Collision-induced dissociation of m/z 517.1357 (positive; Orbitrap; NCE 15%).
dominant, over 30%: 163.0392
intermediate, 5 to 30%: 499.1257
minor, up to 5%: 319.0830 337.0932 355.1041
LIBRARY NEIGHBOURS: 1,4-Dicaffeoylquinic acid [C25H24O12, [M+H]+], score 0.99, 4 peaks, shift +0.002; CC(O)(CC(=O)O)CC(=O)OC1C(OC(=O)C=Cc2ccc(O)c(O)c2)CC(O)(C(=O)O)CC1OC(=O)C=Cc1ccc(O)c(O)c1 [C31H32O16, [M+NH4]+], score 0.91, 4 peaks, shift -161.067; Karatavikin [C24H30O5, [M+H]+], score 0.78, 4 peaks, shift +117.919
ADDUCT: [M+H]+
NEUTRAL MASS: 516.1268
CANDIDATE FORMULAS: C17H30FN4O7PS2 (+1.3 ppm), C25H24O12 (+3.2 ppm), C17H22F5N6O5P (-4.9 ppm); 275 CHNOPSFCl formulas within 5 ppm
FORMULA: C25H24O12
PRECURSOR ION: C25H25O12+
DIAGNOSTIC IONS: 163.0392 = caffeoyl acylium
CLASS: Organooxygen compounds / Alcohols and polyols
NP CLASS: Shikimates and Phenylpropanoids; Phenylpropanoids (C6-C3); Cinnamic acids and derivatives
SMILES: O=C(C=Cc1ccc(O)c(O)c1)OC1CC(O)(C(=O)O)CC(O)C1OC(=O)C=Cc1ccc(O)c(O)c1
